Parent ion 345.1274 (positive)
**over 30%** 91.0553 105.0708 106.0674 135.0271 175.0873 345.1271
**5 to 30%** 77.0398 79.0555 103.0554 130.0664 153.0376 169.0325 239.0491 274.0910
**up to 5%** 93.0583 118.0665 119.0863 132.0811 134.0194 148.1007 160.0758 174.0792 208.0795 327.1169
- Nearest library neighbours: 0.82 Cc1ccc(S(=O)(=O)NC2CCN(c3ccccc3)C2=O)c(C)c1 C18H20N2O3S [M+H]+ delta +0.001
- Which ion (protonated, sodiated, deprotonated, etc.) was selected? [M+H]+
- Exact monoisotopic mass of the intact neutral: 344.1195
- Best-fit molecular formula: C18H20N2O3S
- Peak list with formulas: 175.0873 C10H11N2O+; 105.0708 C8H9+; 91.0553 C7H7+
- Please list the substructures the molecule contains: lactam; sulfonamide; benzene ring
- Molecular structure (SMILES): CCc1ccccc1S(=O)(=O)NC1CCN(c2ccccc2)C1=O
- MS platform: Bruker timsTOF Pro 2
- Energy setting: 20/40/60 eV combined
- Collision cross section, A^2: 180.8
